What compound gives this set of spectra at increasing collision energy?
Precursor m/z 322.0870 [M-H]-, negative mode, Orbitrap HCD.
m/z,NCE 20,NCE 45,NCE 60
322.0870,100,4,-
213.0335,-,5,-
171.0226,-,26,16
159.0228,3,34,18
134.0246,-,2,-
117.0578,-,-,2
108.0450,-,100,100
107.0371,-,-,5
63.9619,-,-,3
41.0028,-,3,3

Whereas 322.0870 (C14H16N3O4S-) is the most intense fragment under gentle conditions, 108.0450 (C6H6NO-) prevails under harsh ones.
1. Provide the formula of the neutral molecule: C14H17N3O4S
2. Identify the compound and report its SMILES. CC1=NS(=O)(=O)NC(C)=C1CCC(=O)Nc1ccc(O)cc1
